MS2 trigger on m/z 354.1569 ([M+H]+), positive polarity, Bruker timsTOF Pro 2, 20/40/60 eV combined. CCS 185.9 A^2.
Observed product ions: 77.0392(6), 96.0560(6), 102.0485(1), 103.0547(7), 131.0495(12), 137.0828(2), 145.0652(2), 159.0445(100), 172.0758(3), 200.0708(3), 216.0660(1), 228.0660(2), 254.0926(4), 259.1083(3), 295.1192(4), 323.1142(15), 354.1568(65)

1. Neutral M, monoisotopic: 353.1488
2. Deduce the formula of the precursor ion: C18H20N5O3+
3. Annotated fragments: 323.1142 C17H15N4O3+; 159.0445 C10H7O2+; 131.0495 C9H7O+; 103.0547 C8H7+; 96.0560 C4H6N3+
4. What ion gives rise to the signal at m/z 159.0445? C10H7O2+
5. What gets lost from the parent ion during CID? CH5N (methylamine) to 323.1142
6. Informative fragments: 77.0392 = phenyl
7. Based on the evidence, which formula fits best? C18H19N5O3
8. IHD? 12
9. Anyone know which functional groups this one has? amide, benzene ring, furan
10. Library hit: N,3-dimethyl-7-(7-methyl-1-benzofuran-3-carbonyl)-5H,6H,7H,8H-[1,2,4]triazolo[4,3-a]pyrazine-6-carboxamide
11. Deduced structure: c1(C)cccc2c(C(=O)N3Cc4nnc(C)n4CC3C(=O)NC)coc12
